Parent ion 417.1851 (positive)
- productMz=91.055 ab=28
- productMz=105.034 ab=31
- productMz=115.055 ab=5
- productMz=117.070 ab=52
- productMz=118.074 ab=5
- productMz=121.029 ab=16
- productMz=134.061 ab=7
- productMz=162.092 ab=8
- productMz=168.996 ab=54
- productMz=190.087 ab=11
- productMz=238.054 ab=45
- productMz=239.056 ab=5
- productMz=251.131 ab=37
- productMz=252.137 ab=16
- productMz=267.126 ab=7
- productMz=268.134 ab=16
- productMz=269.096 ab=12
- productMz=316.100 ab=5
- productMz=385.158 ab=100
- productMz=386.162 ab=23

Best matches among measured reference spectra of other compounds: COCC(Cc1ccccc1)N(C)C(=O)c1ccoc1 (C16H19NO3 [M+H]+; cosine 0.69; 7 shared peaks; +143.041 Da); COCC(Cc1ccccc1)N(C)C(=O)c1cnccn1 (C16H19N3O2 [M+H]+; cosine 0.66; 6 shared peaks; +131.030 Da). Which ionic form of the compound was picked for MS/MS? [M+H]+. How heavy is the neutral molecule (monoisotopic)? 416.1770. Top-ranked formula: C22H28N2O4S. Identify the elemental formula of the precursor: C22H29N2O4S+. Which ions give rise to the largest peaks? 385.158 C21H25N2O3S+, 238.054 C11H12NO3S+, 168.996 C7H5O3S+, 117.070 C9H9+, 105.034 C7H5O+. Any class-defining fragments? 105.034 = benzoyl, 91.055 = benzyl/tropylium. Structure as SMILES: COCC(Cc1ccccc1)N(C)C(=O)c1cccc(S(=O)(=O)N2CCCC2)c1. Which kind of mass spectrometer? Bruker timsTOF Pro 2. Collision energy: 40 eV. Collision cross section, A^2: 194.8.
